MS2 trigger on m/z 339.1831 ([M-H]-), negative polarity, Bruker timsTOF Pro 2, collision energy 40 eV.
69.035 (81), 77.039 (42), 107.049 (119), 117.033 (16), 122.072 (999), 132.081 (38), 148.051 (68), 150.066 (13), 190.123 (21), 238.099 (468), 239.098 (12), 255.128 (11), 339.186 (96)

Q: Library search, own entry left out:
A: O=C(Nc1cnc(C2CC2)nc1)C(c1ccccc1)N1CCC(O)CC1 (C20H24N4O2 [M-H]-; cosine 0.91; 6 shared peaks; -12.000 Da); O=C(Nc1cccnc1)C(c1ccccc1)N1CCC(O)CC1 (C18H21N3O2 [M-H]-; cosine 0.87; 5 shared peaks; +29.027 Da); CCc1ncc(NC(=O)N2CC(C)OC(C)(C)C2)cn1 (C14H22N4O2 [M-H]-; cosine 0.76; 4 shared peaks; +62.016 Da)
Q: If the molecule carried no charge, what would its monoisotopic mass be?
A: 340.1899
Q: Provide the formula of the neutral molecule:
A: C19H24N4O2
Q: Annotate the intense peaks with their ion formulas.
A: 238.099 C14H12N3O-, 148.051 C7H6N3O-, 122.072 C6H8N3-, 77.039 C6H5-, 69.035 C4H5O-
Q: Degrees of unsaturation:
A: 10
Q: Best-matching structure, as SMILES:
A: CCc1ncc(NC(=O)C(c2ccccc2)N2CCC(O)CC2)cn1
